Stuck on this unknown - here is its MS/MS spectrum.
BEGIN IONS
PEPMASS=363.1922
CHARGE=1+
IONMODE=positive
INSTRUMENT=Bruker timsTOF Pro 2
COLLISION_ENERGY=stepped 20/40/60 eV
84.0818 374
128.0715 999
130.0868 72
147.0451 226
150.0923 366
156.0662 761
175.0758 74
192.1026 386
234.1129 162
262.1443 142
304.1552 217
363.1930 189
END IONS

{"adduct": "[M+H]+", "formula": "C19H26N2O5", "groups": "carboxylic acid; amide; benzene ring; pyrrolidine", "smiles": "CCOc1ccccc1C(CC(=O)N1CCC(C)(C(=O)O)C1)NC(C)=O"}
